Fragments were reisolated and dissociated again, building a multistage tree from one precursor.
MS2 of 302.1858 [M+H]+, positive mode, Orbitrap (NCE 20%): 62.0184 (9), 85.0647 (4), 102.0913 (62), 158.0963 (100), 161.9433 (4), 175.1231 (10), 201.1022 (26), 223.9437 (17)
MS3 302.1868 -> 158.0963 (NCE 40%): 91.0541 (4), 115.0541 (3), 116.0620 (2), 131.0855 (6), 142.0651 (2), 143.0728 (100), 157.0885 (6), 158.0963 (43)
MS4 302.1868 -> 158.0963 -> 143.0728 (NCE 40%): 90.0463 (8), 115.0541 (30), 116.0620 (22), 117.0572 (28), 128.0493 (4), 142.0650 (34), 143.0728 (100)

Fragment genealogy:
C17H24N3O2+ -(C6H12N2O2)-> C11H12N+ -(CH3)-> C10H9N+
Formula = C17H23N3O2
Smiles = Cc1cccc2[nH]cc(CCNC(=O)NC3CCOCC3)c12
